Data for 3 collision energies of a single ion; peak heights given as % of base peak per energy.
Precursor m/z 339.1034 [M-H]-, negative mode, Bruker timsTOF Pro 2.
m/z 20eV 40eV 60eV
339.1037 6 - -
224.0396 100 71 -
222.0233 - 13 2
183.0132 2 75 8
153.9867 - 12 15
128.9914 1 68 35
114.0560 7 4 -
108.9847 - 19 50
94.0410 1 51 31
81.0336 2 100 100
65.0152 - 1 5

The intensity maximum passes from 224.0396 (C10H8ClFN3-) at low energy to 81.0336 (C5H5O-) at high energy.
Q: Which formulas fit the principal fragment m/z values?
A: 224.0396 C10H8ClFN3-; 222.0233 C10H6ClFN3-; 128.9914 C6H3ClF-; 108.9847 C6H2Cl-; 94.0410 C4H4N3-; 81.0336 C5H5O-
Q: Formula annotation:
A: C15H18ClFN4O2
Q: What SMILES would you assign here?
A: CC(C)(O)CNC(=O)Nc1ccnn1Cc1ccc(Cl)c(F)c1
